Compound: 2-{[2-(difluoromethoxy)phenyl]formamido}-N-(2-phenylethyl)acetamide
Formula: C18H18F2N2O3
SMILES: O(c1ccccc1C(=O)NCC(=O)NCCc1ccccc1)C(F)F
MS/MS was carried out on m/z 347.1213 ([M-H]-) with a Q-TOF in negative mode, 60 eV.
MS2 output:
[93.0345,100] C6H5O- / [118.0304,26] / [91.0556,23] C7H7- / [136.0400,14] C7H6NO2- / [102.0345,13] C7H4N- / [150.0556,9] C8H8NO2- / [121.0302,8] / [175.0501,8] C9H7N2O2- / [74.0249,7] / [92.0273,6] C6H4O- / [148.0405,6] C8H6NO2- / [99.0203,4] C3H3N2O2- / [177.1051,4] / [83.0254,3] C3H3N2O- / [73.0405,3] C2H5N2O-
